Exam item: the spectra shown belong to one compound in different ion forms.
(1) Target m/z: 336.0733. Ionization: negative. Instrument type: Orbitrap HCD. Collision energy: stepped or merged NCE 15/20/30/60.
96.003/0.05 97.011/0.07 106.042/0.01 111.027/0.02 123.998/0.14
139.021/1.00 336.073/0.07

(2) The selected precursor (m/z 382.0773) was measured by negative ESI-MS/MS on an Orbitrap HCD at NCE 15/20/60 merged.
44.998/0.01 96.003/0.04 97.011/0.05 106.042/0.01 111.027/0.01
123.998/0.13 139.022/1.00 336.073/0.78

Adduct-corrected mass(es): 337.0806 from 336.0733 as [M-H]-, 337.0791 from 382.0773 as [M+HCOO]-.
{"formula": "C16H19NO3S2", "fragments": "from the [M-H]- precursor, 139.021 C7H7OS-, 123.998 C6H4OS-, 97.011 C5H5S-, 96.003 C5H4S-", "smiles": "CC(=O)c1ccc(CCNS(=O)(=O)Cc2cccc(C)c2)s1"}
